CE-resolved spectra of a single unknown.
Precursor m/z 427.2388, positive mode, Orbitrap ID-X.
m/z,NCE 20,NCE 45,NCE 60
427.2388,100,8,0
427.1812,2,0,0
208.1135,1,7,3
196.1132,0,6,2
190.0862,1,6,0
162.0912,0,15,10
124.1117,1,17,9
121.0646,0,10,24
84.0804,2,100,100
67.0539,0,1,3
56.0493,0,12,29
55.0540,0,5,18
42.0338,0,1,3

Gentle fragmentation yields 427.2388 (C25H32FN2O3+) as the main ion, while stronger fragmentation makes 84.0804 (C5H10N+) the main ion.
ADDUCT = [M+H]+
FRAGMENTS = 162.0912 C10H12NO+; 124.1117 C8H14N+; 121.0646 C8H9O+; 84.0804 C5H10N+; 56.0493 C3H6N+; 55.0540 C4H7+
FORMULA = C25H31FN2O3
SMILES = c1(F)ccccc1OC1CCN(C2CCN(C(=O)Cc3cccc(OC)c3)CC2)CC1
